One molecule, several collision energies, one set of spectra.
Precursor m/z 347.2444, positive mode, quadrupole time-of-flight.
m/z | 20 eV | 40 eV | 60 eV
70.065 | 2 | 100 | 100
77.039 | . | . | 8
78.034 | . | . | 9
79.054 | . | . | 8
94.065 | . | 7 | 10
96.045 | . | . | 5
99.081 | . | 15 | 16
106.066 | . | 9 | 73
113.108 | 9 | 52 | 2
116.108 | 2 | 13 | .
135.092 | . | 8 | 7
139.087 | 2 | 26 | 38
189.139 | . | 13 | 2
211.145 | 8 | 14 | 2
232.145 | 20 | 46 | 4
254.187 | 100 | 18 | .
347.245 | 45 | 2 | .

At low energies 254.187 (C13H24N3O2+) dominates the spectrum; 70.065 (C4H8N+) does so at high energies.
Adduct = [M+H]+
Fragments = 254.187 C13H24N3O2+, 232.145 C13H18N3O+, 211.145 C11H19N2O2+, 189.139 C12H17N2+, 139.087 C7H11N2O+, 116.108 C6H14NO+, 113.108 C6H13N2+, 106.066 C7H8N+
Formula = C19H30N4O2
Smiles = CC(NC(=O)NC1CCN(CCc2ccncc2)CC1)C1CCCO1
